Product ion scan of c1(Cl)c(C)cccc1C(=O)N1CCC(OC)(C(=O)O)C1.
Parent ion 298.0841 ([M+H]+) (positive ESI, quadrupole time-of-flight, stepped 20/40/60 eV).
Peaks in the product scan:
89.039 (16%) = C7H5+
99.000 (6%)
125.016 (44%) = C7H6Cl+
153.011 (100%) = C8H6ClO+
298.084 (10%) = C14H17ClNO4+
CCS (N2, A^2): 163.3
